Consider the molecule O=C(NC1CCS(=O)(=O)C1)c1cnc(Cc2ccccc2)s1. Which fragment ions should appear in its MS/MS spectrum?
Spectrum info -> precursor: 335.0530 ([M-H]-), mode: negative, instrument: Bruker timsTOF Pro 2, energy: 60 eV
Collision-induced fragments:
117.046 <2>
116.049 <11>
96.055 <13>
96.046 <100> C5H6NO-
78.986 <73> CH3O2S-
63.963 <41> O2S-
